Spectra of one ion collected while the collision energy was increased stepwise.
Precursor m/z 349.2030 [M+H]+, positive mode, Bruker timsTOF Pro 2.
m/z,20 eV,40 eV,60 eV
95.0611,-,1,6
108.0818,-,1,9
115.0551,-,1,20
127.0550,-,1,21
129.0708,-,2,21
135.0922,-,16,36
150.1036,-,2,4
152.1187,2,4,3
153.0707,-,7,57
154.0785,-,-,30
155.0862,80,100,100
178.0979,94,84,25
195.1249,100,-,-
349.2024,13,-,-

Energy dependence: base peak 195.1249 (C9H15N4O+) at low CE -> 155.0862 (C12H11+) at high CE.
Formula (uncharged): C21H24N4O. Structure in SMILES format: CC(NC(=O)N1CCC(c2c[nH]cn2)CC1)c1cccc2ccccc12.
